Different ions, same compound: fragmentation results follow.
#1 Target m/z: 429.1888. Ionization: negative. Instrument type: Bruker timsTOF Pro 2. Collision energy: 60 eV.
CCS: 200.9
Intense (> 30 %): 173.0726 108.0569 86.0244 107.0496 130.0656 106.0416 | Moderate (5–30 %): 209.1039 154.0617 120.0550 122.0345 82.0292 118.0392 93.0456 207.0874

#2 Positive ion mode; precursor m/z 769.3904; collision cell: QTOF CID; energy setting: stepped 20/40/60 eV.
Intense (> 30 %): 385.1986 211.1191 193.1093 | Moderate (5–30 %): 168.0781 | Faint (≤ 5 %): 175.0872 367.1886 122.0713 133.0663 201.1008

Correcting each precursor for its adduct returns 384.1906 from 429.1888 as [M+HCOO]-, 384.1916 from 769.3904 as [2M+H]+.
Formula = C19H24N6O3
Fragments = from the [M+HCOO]- precursor, 209.1039 C9H13N4O2-; 173.0726 C10H9N2O-; 108.0569 C5H6N3-; 106.0416 C5H4N3-; 86.0244 C3H4NO2-
Smiles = Cc1ccc(-c2nnc(C(C)Nc3cnn(CC(=O)NCCO)c3)o2)cc1C
